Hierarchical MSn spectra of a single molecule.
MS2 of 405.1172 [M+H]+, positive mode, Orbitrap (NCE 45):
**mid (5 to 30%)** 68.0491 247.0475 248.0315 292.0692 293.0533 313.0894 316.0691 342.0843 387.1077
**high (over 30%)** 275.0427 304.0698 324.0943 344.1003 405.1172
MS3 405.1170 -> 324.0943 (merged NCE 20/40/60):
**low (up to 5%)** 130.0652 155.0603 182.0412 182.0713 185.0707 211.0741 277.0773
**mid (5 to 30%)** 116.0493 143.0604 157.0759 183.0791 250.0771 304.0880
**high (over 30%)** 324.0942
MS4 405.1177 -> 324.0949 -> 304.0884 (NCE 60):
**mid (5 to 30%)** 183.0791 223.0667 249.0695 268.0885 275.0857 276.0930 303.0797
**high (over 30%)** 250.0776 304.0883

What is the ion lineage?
C19H16F3N4O3+ -(CH4FNO2)-> C18H12F2N3O+
Which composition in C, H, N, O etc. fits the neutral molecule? C19H15F3N4O3
Class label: Diazanaphthalenes / Naphthyridines
Please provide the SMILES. NC1CCN(c2nc3c(cc2F)c(=O)c(C(=O)O)cn3-c2ccc(F)cc2F)C1
Compound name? Tosufloxacin
